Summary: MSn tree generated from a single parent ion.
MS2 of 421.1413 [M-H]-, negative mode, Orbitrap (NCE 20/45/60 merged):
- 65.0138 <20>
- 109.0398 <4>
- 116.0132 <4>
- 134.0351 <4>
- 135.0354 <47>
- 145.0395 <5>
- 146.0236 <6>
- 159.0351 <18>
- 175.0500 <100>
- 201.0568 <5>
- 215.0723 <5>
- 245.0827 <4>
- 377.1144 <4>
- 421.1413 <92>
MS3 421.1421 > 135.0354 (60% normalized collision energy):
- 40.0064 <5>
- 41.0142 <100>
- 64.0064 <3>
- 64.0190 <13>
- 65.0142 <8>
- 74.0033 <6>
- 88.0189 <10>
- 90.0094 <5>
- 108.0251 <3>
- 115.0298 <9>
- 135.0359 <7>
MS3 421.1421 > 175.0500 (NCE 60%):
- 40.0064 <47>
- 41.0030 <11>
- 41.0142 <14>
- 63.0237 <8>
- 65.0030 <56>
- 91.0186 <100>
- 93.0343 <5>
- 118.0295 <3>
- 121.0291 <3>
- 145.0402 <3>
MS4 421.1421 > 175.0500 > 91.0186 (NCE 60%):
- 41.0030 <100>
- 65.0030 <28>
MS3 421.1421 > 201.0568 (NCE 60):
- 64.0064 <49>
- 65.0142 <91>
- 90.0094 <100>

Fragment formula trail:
C21H18FN6O3- -(C14H13FNO2)-> C7H5N5O- -(CH2N5)-> C6H3O-
Q: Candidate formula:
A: C21H19FN6O3
Q: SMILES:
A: OCCNc1nc(NCc2ccc3c(c2)OCO3)nc2c1cnn2-c1ccc(F)cc1
